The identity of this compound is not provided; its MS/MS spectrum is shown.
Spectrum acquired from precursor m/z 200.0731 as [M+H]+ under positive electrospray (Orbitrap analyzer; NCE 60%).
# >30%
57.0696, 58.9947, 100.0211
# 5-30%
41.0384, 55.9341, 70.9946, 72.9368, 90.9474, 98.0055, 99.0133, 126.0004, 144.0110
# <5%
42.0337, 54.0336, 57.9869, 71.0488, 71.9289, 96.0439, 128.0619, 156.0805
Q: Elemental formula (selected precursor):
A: C9H14NO2S+
Q: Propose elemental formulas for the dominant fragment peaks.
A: 100.0211 C4H6NS+; 98.0055 C4H4NS+; 57.0696 C4H9+
Q: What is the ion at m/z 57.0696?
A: C4H9+
Q: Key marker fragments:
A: 57.0696 = butyl cation
Q: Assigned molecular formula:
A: C9H13NO2S
Q: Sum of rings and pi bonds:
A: 4
Q: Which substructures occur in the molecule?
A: carboxylic acid, thiazole
Q: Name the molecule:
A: 2-(2,2-dimethylpropyl)-1,3-thiazole-5-carboxylic acid
Q: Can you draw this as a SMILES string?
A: CC(C)(C)Cc1ncc(C(=O)O)s1
